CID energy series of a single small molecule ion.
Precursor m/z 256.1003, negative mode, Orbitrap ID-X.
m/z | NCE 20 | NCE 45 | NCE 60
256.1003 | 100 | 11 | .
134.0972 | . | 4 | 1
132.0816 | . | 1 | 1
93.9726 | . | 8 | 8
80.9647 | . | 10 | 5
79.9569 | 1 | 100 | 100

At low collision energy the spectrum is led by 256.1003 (C12H18NO3S-); at high energy, 79.9569 (O3S-) takes over.
adduct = [M-H]-
fragments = 80.9647 HO3S-, 79.9569 O3S-
formula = C12H19NO3S
class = Toluenes
smiles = S(=O)(=O)(O)CCCN(CC)c1cccc(C)c1
